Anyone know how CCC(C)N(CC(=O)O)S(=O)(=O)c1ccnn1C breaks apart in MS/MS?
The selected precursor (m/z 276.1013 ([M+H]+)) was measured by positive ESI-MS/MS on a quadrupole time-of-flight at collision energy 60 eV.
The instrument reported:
81.0453	999	C4H5N2+
82.0530	459	C4H6N2+
83.0605	129	C4H7N2+
97.0403	31
147.0233	21	C4H7N2O2S+
174.0343	23	C5H8N3O2S+
CCS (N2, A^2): 156.0
